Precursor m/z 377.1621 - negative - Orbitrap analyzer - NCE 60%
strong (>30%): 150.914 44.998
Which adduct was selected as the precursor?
[M+HCOO]-
Elemental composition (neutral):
C20H20N4O
Candidate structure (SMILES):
Cc1ccc(-c2nc3n(C)c4ccccc4n3c2CCC(N)=O)cc1
Putative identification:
3-[9-methyl-2-(4-methylphenyl)-9H-imidazo[1,2-a]benzimidazol-3-yl]propanamide
